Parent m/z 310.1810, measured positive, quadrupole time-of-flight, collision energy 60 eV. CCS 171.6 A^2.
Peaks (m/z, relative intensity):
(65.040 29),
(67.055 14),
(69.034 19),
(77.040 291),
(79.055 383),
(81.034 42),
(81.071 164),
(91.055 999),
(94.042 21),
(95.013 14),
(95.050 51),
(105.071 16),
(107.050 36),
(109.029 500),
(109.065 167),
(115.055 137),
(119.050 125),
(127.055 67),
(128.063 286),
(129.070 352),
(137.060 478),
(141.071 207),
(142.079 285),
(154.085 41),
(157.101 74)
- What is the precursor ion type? [M+H-H2O]+
- Neutral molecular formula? C20H25NO3
- Propose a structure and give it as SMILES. CC(C)c1ccoc1C(=O)NCC1(O)C2C3CC4C5C3CC2C5C41
- State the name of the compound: N-({8-hydroxypentacyclo[5.4.0.0^{2,6}.0^{3,10}.0^{5,9}]undecan-8-yl}methyl)-3-(propan-2-yl)furan-2-carboxamide
